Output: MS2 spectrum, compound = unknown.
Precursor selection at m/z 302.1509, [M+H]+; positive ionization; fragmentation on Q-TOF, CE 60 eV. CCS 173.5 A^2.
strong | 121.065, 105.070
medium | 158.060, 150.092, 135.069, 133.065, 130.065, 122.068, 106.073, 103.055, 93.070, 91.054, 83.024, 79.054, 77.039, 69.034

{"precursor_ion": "C16H20N3O3+", "fragments": "121.065 C8H9O+; 105.070 C8H9+; 77.039 C6H5+", "diagnostic_ions": "91.054 = benzyl/tropylium; 77.039 = phenyl", "formula": "C16H19N3O3", "groups": "amide; phenol; benzene ring", "smiles": "Cc1noc(CCCC(=O)N2CCc3ccc(O)cc3C2)n1"}
